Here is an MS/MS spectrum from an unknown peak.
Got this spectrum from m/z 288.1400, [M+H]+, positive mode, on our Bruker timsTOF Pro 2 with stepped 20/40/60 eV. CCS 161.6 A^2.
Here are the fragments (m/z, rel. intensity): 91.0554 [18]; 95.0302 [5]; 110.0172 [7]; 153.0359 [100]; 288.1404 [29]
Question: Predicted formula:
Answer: C17H18FNO2
Question: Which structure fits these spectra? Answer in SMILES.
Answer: COc1ccc(C(=O)NCCCc2ccccc2)c(F)c1
